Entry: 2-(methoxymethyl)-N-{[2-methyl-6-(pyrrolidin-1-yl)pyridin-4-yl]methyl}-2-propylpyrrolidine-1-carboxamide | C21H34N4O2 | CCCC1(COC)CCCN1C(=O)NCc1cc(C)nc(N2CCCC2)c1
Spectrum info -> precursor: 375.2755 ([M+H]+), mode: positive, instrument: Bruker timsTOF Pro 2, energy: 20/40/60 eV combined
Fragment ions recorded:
         m/z         相対強度
    176.0828           15
    216.1142           14
    218.1305          100
    375.2776           71
